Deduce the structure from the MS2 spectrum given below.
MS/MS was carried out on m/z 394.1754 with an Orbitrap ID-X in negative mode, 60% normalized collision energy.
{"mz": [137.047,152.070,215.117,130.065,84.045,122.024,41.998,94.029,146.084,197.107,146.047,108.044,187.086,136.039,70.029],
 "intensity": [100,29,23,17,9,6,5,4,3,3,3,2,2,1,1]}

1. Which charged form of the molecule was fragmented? [M-H]-
2. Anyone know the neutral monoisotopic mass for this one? 395.1845
3. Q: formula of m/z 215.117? C13H15N2O-
4. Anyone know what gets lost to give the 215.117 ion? C9H9NO3
5. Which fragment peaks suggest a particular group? 41.998 = cyanate
6. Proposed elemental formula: C22H25N3O4
7. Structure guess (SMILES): COc1cc(NC(=O)Nc2ccc3c(c2)CCCN3C(=O)C2CC2)cc(OC)c1
